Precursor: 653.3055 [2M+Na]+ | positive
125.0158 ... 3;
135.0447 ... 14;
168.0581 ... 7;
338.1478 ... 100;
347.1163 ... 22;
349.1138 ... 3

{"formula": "C17H21N3O3", "smiles": "c12ccc(C(C)NC(=O)c3cnn(C)c3C)cc1OCCCO2", "instrument": "Bruker timsTOF Pro 2", "collision_energy": "20/40/60 eV combined", "ccs": "250.8"}
